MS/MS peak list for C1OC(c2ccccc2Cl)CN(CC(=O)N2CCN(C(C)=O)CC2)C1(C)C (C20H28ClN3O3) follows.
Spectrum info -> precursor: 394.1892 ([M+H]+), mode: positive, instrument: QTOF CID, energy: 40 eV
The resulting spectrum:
129.1030=19 C6H13N2O+
130.0659=18 C9H8N+
131.0737=22 C9H9N+
139.0317=10 C8H8Cl+
166.0427=100 C9H9ClN+
168.0583=13 C9H11ClN+
238.1002=38 C13H17ClNO+
322.1324=29 C16H21ClN3O2+
CCS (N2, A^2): 191.2
